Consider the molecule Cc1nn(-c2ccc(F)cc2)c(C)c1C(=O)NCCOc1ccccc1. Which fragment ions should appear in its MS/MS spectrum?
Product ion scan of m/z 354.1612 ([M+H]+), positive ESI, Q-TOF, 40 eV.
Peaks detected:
148.056,9 189.083,10[C11H10FN2+] 190.091,27[C11H11FN2+] 191.098,50[C11H12FN2+] 203.098,15 204.106,16 217.078,100[C12H10FN2O+] 232.088,10[C12H11FN3O+] 233.096,9 246.104,16[C13H13FN3O+] 260.120,12[C14H15FN3O+] 354.162,8[C20H21FN3O2+]
Collision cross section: 190.6
